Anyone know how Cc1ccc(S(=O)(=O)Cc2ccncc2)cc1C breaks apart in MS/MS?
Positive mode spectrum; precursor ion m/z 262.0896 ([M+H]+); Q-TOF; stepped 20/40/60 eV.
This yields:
67.042 29
80.050 20
92.050 107
93.058 999
108.045 131
262.090 201
CCS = 166.0
